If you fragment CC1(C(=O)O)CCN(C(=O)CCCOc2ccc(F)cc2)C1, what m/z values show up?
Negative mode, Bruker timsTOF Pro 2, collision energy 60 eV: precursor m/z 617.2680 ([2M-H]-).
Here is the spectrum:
msms = {111.0245: 1.000, 128.0713: (0.942, "C6H10NO2-"), 308.1300: (0.689, "C16H19FNO4-"), 196.0972: (0.424, "C10H14NO3-"), 84.0444: (0.034, "C4H6NO-")}
